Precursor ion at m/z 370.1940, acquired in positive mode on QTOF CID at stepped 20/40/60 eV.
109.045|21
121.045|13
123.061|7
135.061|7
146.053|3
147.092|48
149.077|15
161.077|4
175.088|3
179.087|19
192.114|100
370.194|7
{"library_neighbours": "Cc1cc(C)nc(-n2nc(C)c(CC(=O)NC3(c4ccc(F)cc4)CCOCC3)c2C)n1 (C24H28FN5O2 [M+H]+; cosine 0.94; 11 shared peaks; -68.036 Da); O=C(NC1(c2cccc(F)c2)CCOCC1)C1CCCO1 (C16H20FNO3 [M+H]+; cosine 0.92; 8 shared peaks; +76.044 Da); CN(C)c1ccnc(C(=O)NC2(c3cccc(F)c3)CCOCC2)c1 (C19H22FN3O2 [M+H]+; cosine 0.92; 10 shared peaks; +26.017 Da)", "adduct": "[M+H]+", "formula": "C21H24FN3O2", "fragments": "179.087 C11H12FO+; 161.077 C11H10F+; 149.077 C10H10F+; 146.053 C10H7F+; 135.061 C9H8F+; 123.061 C8H8F+; 121.045 C8H6F+; 109.045 C7H6F+", "smiles": "c1(N2CCCC2)ccnc(C(=O)NC2(c3ccc(F)cc3)CCOCC2)c1"}
